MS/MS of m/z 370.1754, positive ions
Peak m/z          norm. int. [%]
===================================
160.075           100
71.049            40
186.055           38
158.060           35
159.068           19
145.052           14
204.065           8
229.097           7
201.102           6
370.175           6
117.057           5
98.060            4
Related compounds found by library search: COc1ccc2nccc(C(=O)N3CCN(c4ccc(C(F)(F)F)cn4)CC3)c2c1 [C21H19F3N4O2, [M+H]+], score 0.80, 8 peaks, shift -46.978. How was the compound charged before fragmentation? [M+H]+. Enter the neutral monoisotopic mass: 369.1689. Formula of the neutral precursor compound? C20H23N3O4. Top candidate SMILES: COc1ccc2nccc(C(=O)N3CCN(C(=O)C4CCCO4)CC3)c2c1. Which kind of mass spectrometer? Orbitrap ID-X. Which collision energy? NCE 60%.
